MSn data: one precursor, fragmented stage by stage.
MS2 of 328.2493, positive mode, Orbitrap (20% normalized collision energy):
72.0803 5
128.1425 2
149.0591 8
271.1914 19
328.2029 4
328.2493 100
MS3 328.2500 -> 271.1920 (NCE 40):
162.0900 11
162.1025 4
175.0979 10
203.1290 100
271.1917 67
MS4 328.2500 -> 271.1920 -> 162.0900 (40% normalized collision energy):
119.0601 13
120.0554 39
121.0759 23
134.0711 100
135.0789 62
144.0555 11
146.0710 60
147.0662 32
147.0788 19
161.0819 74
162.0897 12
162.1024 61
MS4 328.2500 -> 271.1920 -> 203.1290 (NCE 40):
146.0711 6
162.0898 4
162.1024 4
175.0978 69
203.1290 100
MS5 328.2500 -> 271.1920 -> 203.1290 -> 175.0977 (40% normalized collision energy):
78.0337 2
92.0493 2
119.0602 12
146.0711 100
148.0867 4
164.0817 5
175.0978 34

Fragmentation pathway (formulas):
C19H30N5+ -(C3H7N)-> C16H23N4+ -(C8H13)-> C8H10N4+
C19H30N5+ -(C3H7N)-> C16H23N4+ -(C5H8)-> C11H15N4+ -(C2H4)-> C9H11N4+
What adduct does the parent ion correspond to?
[M+H]+
Formula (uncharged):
C19H29N5
Any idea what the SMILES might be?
Cc1c(C)n(C2CCCC2)c2ncnc(N3CCCN(C)CC3)c12
